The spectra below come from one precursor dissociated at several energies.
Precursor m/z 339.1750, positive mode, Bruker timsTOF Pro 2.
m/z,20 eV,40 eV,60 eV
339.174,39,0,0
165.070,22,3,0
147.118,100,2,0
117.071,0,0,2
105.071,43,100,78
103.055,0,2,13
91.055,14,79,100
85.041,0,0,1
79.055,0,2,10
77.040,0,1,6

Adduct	[M+H]+
Formula	C17H26N2O3S
Name	N-[1-(2-ethyl-2-phenylbutanoyl)pyrrolidin-3-yl]methanesulfonamide
Smiles	CCC(CC)(C(=O)N1CCC(NS(C)(=O)=O)C1)c1ccccc1
